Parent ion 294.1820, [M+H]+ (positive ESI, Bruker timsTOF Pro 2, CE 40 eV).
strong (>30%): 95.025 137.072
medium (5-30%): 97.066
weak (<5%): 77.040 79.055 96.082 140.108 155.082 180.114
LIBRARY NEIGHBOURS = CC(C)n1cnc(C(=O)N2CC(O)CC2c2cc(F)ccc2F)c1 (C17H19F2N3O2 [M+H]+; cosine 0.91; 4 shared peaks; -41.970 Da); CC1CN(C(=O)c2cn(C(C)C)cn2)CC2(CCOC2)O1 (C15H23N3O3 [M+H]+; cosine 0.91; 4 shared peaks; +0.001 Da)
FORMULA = C15H23N3O3
FRAGMENTS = 140.108 C8H14NO+; 137.072 C7H9N2O+; 97.066 C6H9O+; 95.025 C4H3N2O+
SMILES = CC(C)n1cnc(C(=O)N2CCOC3(CCCOC3)C2)c1
NAME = 4-[1-(propan-2-yl)-1H-imidazole-4-carbonyl]-1,8-dioxa-4-azaspiro[5.5]undecane
